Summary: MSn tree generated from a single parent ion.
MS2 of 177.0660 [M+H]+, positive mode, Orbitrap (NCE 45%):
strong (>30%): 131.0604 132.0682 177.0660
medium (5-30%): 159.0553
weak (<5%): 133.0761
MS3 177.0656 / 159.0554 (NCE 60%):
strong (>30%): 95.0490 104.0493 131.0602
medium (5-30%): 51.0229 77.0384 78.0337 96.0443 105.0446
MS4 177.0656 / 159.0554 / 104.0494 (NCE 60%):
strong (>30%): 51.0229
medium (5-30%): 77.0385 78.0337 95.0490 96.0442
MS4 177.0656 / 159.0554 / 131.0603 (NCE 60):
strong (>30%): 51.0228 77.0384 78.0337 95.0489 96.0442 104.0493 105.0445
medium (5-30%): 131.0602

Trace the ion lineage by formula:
C9H9N2O2+, minus H2O gives C9H7N2O+, minus C2HNO gives C7H6N+
C9H9N2O2+, minus H2O gives C9H7N2O+, minus CO gives C8H7N2+
{"formula": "C9H8N2O2", "smiles": "O=C(O)Cc1c[nH]c2cnccc12"}
